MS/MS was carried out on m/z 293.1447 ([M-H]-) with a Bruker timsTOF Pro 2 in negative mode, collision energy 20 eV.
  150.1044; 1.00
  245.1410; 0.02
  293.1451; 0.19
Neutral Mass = 294.1514
Candidate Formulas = C14H22N4OS (+1.8 ppm), C9H17F3N8 (-2.9 ppm), C11H20F6N2 (-3.7 ppm), C12H27N2O2PS (-3.8 ppm), C16H20F2N2O (-8.1 ppm); 20 CHNOPSFCl formulas within 10 ppm
Formula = C14H22N4OS
Fragments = 150.1044 C8H12N3-
Smiles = CSC1(CNC(=O)Nc2cnc(C(C)(C)C)nc2)CC1
